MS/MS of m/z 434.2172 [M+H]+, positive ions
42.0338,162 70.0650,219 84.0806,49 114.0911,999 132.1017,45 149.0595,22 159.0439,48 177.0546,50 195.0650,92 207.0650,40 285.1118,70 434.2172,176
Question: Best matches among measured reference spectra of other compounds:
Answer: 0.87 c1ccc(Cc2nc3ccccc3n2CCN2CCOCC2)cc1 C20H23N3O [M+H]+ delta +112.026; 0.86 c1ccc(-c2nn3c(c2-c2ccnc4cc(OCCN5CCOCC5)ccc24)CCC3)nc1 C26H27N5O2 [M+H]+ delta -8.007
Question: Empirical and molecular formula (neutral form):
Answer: C23H31NO7
Question: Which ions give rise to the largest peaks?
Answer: 114.0911 C6H12NO+, 70.0650 C4H8N+, 42.0338 C2H4N+
Question: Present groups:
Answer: ester; lactone; phenol; methoxy; tertiary amine; benzene ring; morpholine
Question: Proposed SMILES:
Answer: COc1c(C)c2c(c(O)c1CC=C(C)CCC(=O)OCCN1CCOCC1)C(=O)OC2
Question: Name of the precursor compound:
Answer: mycophenolate mofetil
Question: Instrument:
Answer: Orbitrap ID-X, MSn scans merged into one pseudo-MS2
Question: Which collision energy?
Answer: NCE 20/30/40/60 merged
